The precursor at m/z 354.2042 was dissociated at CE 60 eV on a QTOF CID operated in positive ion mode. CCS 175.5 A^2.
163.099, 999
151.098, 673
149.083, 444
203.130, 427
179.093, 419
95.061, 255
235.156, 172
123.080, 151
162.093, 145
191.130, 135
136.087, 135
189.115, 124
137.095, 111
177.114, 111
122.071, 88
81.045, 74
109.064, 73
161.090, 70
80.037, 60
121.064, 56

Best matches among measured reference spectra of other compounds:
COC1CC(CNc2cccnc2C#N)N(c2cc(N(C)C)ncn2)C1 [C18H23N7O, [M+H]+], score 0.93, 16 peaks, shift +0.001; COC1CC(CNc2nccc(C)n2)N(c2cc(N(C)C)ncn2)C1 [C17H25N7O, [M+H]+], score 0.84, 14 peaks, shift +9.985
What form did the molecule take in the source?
[M+H]+
Uncharged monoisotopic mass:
353.1964
Candidate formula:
C18H23N7O
Identify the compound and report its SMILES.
COC1CC(CNc2ccc(C#N)nc2)N(c2cc(N(C)C)ncn2)C1
